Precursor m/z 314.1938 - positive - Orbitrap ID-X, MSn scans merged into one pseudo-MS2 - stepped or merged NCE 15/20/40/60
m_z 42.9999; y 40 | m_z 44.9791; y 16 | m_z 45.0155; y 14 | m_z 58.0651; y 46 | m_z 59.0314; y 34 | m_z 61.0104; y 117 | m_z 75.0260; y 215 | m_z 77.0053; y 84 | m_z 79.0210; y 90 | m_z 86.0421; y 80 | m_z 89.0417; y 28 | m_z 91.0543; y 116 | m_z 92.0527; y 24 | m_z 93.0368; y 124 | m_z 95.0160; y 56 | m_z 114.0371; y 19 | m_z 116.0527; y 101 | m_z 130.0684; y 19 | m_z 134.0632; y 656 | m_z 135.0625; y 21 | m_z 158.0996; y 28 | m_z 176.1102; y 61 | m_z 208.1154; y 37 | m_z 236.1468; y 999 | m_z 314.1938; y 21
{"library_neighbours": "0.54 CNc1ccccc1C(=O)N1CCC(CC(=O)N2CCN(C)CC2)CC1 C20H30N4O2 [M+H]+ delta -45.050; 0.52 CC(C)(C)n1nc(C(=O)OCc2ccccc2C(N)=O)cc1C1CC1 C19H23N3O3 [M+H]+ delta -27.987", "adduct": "[M+H]+", "formula": "C19H27NOSi", "fragments": "236.1468 C13H22NOSi+; 58.0651 C3H8N+", "neutral_losses": "C6H6 (benzene) to 236.1468", "smiles": "CC(C)(C)[Si](OCCCN)(c1ccccc1)c1ccccc1"}
